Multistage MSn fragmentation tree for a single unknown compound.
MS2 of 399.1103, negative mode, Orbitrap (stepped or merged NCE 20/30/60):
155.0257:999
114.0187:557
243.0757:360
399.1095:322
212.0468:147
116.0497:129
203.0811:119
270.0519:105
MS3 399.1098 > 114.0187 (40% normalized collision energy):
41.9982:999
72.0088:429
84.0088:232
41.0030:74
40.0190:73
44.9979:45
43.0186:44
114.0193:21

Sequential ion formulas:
C21H20ClN2O4- -(C17H16ClNO)-> C4H4NO3-
Adduct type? [M-H]-
Give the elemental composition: C21H21ClN2O4
Suggested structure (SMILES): Cc1cc(OCC(=O)NC(Cc2c[nH]c3ccccc23)C(=O)O)cc(C)c1Cl
